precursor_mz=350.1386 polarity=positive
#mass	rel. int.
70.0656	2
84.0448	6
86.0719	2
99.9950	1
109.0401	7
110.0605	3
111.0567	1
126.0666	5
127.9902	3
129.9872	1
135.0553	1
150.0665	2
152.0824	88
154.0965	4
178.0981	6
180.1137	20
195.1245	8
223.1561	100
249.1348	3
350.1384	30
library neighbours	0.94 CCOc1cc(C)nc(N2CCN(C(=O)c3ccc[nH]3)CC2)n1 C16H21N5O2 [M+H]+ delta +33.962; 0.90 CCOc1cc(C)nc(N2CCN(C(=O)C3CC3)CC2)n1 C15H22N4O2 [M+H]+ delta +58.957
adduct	[M+H]+
candidate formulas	C16H20ClN5O2 (+2.2 ppm), C11H26ClFN3O4P (-5.8 ppm), C11H18ClF2N9 (-8.2 ppm), C9H25ClN5O5P (+9.0 ppm), C21H20ClN3 (-9.3 ppm); 71 CHNOPSFCl formulas within 10 ppm
formula	C16H20ClN5O2
fragments	223.1561 C11H19N4O+, 180.1137 C9H14N3O+, 152.0824 C7H10N3O+
groups	amide, piperazine, pyrimidine, aryl chloride
name	2-[4-(4-chloro-1H-pyrrole-2-carbonyl)piperazin-1-yl]-4-ethoxy-6-methylpyrimidine
smiles	CCOc1cc(C)nc(N2CCN(C(=O)c3cc(Cl)c[nH]3)CC2)n1
instrument	Bruker timsTOF Pro 2
collision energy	20/40/60 eV combined
ccs	183.8
